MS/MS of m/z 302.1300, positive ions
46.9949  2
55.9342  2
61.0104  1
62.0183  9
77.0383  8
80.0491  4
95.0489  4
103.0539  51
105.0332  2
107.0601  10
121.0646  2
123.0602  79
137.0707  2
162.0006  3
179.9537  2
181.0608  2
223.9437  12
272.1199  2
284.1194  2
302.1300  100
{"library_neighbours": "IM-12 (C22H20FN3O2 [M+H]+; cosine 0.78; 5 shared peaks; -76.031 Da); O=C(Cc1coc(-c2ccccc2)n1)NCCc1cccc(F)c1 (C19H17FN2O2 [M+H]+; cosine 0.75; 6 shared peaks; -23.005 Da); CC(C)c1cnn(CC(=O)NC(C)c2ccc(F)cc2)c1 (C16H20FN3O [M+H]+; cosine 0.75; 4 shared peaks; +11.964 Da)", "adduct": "[M+H]+", "neutral_mass": "301.1227", "formula": "C16H16FN3O2", "fragments": "123.0602 C8H8F+; 107.0601 C6H7N2+; 103.0539 C8H7+; 77.0383 C6H5+", "rdbe": "10", "groups": "amide, benzene ring, aryl fluoride", "smiles": "O=C(NCCc1ccc(F)cc1)c1cc2c(nn1)CCOC2", "instrument": "Orbitrap ID-X", "collision_energy": "stepped or merged NCE 20/45/60"}
